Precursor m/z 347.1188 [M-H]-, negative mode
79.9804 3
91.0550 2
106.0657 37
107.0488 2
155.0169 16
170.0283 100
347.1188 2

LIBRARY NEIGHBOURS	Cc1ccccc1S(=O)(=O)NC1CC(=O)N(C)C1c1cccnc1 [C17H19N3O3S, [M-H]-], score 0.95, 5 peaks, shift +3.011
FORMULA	C16H20N4O3S
SMILES	Cc1cccc(S(=O)(=O)NC2CC(=O)N(C)C2c2ccnn2C)c1
NAME	3-methyl-N-[(2R,3R)-1-methyl-2-(1-methyl-1H-pyrazol-5-yl)-5-oxopyrrolidin-3-yl]benzene-1-sulfonamide
INSTRUMENT	Bruker timsTOF Pro 2
COLLISION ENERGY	40 eV
CCS	192.5
